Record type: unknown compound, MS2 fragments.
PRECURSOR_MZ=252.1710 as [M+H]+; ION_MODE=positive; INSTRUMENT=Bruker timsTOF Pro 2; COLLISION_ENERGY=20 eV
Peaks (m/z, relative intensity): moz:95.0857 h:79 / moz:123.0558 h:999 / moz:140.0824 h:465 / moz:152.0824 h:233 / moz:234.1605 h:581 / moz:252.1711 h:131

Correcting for [M+H]+, the parent compound comes out at 252.1710 - 1.0073 = 251.1637 Da.
There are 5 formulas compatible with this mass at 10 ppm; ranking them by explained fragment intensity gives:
C13H21N3O2 +1.4 ppm, 100%
C11H26NO3P -5.2 ppm, 97%
C12H26ClNO2 -5.9 ppm, 77%
C8H22ClN7 +4.8 ppm, 52%
C13H21N3O2 (+1.4 ppm, RDBE 5) gives the best fit to the product ions.
With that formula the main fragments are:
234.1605 C13H20N3O+, loss of water (H2O)
152.0824 C7H10N3O+, loss of C6H12O
140.0824 C6H10N3O+, loss of C7H12O
123.0558 C6H7N2O+, loss of C7H15NO
95.0857 C7H11+, loss of C6H11N3O2
Candidate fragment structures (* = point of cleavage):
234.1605 *C1CCCCC1CNC(=O)c1cc(C)n(C)n1
152.0824 *CNC(=O)c1cc(C)n(C)n1
140.0824 *NC(=O)c1cc(C)n(C)n1
123.0558 *C(=O)c1cc(C)n(C)n1
The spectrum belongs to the C13H21N3O2 compound OC1CCCCC1CNC(=O)c1cc(C)n(C)n1.
